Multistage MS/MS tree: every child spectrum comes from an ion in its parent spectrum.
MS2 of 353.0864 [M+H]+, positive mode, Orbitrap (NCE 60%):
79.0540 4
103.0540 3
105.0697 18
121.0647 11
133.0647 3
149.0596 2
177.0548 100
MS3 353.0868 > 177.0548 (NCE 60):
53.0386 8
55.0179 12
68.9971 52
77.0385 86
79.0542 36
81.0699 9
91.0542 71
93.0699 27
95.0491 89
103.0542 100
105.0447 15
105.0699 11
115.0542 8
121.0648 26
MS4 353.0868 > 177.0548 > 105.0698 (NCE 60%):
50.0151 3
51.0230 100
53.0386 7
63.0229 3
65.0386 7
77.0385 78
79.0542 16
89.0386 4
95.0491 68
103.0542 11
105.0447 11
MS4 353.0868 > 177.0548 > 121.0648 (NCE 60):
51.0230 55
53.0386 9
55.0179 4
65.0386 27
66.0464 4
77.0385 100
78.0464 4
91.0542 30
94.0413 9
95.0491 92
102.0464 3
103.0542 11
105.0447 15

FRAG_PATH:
C16H17O9+ -(C6H8O6)-> C10H9O3+ -(C2O2)-> C8H9O+
{"formula": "C16H16O9", "class": "Phenylpropanoids and polyketides > Coumarins and derivatives > Coumarin glycosides", "smiles": "Cc1cc(=O)oc2cc(OC3OC(C(=O)O)C(O)C(O)C3O)ccc12", "name": "4-Methylumbelliferylglucuronide"}
